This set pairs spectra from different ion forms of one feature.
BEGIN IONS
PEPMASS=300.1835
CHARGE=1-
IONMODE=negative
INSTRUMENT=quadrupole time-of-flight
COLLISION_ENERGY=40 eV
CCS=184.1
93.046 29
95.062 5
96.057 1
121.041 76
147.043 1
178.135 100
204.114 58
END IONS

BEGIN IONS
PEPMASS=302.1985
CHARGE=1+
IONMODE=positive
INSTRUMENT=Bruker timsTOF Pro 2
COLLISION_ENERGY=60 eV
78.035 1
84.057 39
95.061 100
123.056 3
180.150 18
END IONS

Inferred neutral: 301.1908 from 300.1835 as [M-H]-; 301.1912 from 302.1985 as [M+H]+
Formula	C16H23N5O
Fragments	from the [M-H]- precursor, 204.114 C11H14N3O-, 178.135 C10H16N3-, 121.041 C6H5N2O-, 95.062 C5H7N2-, 93.046 C5H5N2-
Smiles	N(C(=O)Cc1cc(C)[nH]n1)c1cc(C2CCCCCC2)[nH]n1
